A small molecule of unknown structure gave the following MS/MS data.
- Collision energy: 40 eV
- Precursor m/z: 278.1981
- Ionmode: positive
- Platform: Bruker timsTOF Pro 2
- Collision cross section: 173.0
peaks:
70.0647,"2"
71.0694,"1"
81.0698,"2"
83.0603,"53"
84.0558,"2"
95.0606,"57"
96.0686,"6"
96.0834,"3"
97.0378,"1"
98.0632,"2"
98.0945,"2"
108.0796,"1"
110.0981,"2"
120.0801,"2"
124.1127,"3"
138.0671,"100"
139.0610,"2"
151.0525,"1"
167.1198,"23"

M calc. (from [M+H]+): 278.1981 - 1.0073 = 277.1908 Da
Only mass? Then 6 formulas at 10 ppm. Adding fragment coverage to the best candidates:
C14H23N5O +2.0 ppm, 97%
C11H24FN5O2 -2.1 ppm, 35%
C14H31NS2 +3.7 ppm, 1%
C12H28N3O2P -3.9 ppm, 35%
C13H27NO5 +6.9 ppm, 2%
Fragments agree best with C14H23N5O, which has 6 rings plus double bonds and a +2.0 ppm error.
Major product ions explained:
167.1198 C9H15N2O+, loss of C5H9N3
138.0671 C6H8N3O+, loss of C8H16N2
124.1127 C8H14N+, loss of C6H10N4O
96.0686 C5H8N2+, loss of C9H16N3O
95.0606 C5H7N2+, loss of C9H17N3O
83.0603 C4H7N2+, loss of C10H17N3O
Which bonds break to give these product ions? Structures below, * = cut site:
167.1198 *C(=O)N1CCC2(CCN(C)C2)C1
138.0671 *C(=O)NCc1cncn1C
124.1127 *CCC1(C*)CCN(C)C1
96.0686 *Cc1cncn1C
In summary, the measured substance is CN1CCC2(CCN(C(=O)NCc3cncn3C)C2)C1, of composition C14H23N5O.
